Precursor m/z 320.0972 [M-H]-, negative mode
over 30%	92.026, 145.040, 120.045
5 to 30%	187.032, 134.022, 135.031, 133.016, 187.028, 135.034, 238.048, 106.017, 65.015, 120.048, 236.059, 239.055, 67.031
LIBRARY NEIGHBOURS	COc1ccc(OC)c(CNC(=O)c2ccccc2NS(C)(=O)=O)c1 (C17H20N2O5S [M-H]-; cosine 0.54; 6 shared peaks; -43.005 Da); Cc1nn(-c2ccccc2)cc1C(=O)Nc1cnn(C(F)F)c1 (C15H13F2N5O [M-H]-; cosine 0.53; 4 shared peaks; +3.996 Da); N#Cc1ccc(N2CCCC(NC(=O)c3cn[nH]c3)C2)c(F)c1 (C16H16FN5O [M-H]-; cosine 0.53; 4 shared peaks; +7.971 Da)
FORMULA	C14H13F2N5O2
SMILES	O(c1ccc(CN(C)c2nc(=O)c3cn[nH]c3[nH]2)cc1)C(F)F
INSTRUMENT	Bruker timsTOF Pro 2
COLLISION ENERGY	60 eV
CCS	177.0
